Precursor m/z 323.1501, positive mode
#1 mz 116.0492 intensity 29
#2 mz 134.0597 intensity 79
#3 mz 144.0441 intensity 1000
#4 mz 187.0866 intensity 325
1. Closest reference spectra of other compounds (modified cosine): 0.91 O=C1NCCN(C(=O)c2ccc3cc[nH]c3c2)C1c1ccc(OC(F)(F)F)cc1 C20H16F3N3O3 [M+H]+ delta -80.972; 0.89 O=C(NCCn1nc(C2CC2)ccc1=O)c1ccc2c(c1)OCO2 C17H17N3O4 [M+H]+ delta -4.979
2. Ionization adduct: [M+H]+
3. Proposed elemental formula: C18H18N4O2
4. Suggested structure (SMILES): c1(C2CC2)cc(=O)n(CCNC(=O)c2ccc3cc[nH]c3c2)cn1
5. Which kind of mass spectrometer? Orbitrap ID-X
6. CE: 60% (normalized)
